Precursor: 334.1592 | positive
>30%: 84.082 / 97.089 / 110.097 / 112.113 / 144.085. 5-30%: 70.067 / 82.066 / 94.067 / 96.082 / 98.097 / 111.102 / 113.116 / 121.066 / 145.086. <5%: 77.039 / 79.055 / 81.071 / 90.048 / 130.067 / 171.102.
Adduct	[M+H]+
Formula	C17H23N3O2S
Diagnostic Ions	121.066 = methoxybenzyl, 84.082 = tetrahydropyridinium (piperidine type), 77.039 = phenyl
Smiles	COc1ccc(Cc2nnc(SCC3CCCN(C)C3)o2)cc1
Name	3-[({5-[(4-methoxyphenyl)methyl]-1,3,4-oxadiazol-2-yl}sulfanyl)methyl]-1-methylpiperidine
Instrument	Bruker timsTOF Pro 2
Collision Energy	60 eV
Ccs	173.7
